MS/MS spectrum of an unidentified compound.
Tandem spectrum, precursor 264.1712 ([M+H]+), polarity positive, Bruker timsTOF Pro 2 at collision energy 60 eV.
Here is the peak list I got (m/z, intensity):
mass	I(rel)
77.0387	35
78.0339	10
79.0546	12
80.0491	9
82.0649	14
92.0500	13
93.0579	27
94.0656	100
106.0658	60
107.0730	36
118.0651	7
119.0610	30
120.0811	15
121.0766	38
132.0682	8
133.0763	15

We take [M+H]+, so the intact neutral weighs 264.1712 - 1.0073 = 263.1639 Da.
10 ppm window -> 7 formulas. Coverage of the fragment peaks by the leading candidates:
C7H21N9S -0.5 ppm, 46%
C14H21N3O2 +2.1 ppm, 100%
C12H26NO3P -4.2 ppm, 19%
C7H18FN9O +7.9 ppm, 57%
Best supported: C14H21N3O2, mass error +2.1 ppm, RDBE 6.
Formulas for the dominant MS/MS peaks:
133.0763 C8H9N2+, loss of C6H13NO2
121.0766 C7H9N2+, loss of C7H13NO2
120.0811 C8H10N+, loss of C6H12N2O2
119.0610 C7H7N2+, loss of C7H15NO2
107.0730 C7H9N+, loss of C7H13N2O2
106.0658 C7H8N+, loss of C7H14N2O2
94.0656 C6H8N+, loss of C8H14N2O2
93.0579 C6H7N+, loss of C8H15N2O2
77.0387 C6H5+, loss of C8H17N3O2
Candidate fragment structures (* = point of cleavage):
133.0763 *CN(*)Cc1ccncc1C
121.0766 *N(*)Cc1ccncc1C
119.0610 *N(*)Cc1ccncc1C
107.0730 *Cc1ccncc1C
The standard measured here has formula C14H21N3O2 and structure COCC1(C(N)=O)CCCN1Cc1ccncc1C.
